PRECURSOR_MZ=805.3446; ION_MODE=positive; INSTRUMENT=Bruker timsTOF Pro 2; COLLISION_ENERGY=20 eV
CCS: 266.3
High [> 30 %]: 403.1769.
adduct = [2M+H]+
formula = C23H22N4O3
